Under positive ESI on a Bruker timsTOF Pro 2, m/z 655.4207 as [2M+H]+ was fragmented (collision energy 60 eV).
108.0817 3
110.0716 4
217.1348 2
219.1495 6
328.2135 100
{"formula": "C18H25N5O", "precursor_ion": "C36H51N10O2+", "fragments": "328.2135 C18H26N5O+, 219.1495 C13H19N2O+, 110.0716 C5H8N3+, 108.0817 C7H10N+", "smiles": "Cc1ccc(NC2CCN(C(=O)C3(C#N)CCCCC3)CC2)nn1"}
